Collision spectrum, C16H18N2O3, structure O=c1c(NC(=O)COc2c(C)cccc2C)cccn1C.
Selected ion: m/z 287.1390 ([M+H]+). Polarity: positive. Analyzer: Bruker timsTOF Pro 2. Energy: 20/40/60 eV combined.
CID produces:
# 30-100%
105.0702 [C8H9+], 137.0716 [C7H9N2O+]
# 5-30%
77.0389 [C6H5+], 109.0764 [C6H9N2+], 135.0810 [C9H11O+], 148.0636 [C8H8N2O+], 165.0664 [C8H9N2O2+], 287.1393 [C16H19N2O3+]
CCS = 168.5
